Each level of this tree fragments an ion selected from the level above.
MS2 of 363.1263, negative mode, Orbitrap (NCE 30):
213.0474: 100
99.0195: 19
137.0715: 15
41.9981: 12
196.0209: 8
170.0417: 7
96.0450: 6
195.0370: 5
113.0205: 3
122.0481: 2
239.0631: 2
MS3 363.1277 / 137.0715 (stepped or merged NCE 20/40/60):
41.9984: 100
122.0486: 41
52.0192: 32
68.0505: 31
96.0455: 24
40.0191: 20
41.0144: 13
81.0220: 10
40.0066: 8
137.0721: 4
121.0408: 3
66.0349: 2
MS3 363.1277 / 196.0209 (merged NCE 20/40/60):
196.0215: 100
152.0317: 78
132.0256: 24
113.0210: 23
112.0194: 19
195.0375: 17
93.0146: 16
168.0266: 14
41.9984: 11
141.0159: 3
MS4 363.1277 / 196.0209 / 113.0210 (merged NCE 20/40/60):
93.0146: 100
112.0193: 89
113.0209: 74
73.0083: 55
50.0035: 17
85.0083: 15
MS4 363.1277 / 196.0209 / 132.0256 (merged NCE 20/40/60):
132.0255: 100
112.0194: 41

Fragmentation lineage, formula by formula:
C17H17F2N4O3-, minus C10H8F2N2O2 gives C7H9N2O-
1. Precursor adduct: [M-H]-
2. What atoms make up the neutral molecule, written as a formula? C17H18F2N4O3
3. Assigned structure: Cc1noc(C2CCCN(C(=O)CNC(=O)c3ccc(F)c(F)c3)C2)n1
